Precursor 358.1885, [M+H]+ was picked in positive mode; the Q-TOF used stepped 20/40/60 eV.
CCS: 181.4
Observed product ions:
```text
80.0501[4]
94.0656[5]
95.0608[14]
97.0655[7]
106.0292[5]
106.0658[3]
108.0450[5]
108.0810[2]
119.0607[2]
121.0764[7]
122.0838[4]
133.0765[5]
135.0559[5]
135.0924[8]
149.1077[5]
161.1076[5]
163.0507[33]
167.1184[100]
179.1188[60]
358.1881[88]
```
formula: C18H23N5O3
smiles: CNC(=O)c1ccc(C(=O)NCC2CCCOC2c2ccnn2C)cn1
